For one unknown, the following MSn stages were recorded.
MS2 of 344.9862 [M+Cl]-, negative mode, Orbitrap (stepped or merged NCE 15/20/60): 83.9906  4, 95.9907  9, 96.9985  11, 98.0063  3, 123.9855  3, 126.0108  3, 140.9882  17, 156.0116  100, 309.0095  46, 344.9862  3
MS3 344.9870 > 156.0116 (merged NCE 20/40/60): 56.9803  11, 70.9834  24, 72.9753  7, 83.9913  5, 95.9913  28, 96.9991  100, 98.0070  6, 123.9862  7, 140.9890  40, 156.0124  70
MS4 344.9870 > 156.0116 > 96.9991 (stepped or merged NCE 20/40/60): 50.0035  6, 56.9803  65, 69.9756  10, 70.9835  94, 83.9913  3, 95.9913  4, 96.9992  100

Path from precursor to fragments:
C13H11Cl2N2O3S- -(C7H5Cl2NO)-> C6H6NO2S- -(C2H3O2)-> C4H3NS-
1. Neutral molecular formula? C13H11ClN2O3S
2. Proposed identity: methyl 3-{[(4-chloroanilino)carbonyl]amino}-2-thiophenecarboxylate
3. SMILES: COC(=O)c1sccc1NC(=O)Nc1ccc(Cl)cc1
